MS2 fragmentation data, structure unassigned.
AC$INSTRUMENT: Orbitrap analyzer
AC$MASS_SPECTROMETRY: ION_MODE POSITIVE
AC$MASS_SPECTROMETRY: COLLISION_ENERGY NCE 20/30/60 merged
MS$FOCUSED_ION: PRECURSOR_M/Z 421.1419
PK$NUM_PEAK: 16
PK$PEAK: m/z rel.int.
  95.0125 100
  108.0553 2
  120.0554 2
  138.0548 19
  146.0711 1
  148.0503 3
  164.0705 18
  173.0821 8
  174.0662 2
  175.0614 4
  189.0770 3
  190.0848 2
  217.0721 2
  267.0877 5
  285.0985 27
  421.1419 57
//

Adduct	[M+H]+
Neutral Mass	420.1346
Formula	C21H17FN6O3
Smiles	O=C(c1ccco1)N1CCN(c2ncncc2-c2nc(-c3ccccc3F)no2)CC1
